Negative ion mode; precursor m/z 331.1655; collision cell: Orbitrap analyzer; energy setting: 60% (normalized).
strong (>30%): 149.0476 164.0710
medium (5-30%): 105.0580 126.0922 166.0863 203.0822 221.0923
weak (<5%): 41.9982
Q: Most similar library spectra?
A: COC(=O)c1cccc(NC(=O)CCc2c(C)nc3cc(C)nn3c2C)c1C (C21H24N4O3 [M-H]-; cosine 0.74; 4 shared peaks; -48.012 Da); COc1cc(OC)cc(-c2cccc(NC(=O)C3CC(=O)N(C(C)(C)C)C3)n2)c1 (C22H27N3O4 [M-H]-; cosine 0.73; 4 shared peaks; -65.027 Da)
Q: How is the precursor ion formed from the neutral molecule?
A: [M-H]-
Q: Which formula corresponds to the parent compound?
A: C18H24N2O4
Q: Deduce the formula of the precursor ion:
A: C18H23N2O4-
Q: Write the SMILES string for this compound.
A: COC(=O)c1ccc(NC(=O)CNC(=O)C2CCCCC2)c(C)c1
